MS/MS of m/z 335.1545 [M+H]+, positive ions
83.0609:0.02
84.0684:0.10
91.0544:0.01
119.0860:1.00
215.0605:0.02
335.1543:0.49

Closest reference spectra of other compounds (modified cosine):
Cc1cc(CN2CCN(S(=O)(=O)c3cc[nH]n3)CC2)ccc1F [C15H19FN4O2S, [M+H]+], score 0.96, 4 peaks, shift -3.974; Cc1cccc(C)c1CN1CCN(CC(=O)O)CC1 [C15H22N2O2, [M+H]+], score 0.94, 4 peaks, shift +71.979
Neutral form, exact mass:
334.1463
Formula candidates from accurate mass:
C16H28ClO3P (+2.3 ppm), C16H22N4O2S (+2.6 ppm), C11H22F4N4OS (+6.5 ppm); 55 CHNOPSFCl formulas within 10 ppm
Empirical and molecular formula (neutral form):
C16H22N4O2S
Exercise: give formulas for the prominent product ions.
119.0860 C9H11+, 84.0684 C4H8N2+
Write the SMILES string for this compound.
Cc1cccc(CN2CCN(S(=O)(=O)c3cc[nH]n3)CC2)c1C
Which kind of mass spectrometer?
Bruker timsTOF Pro 2
Collision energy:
20 eV
Collision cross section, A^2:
176.8
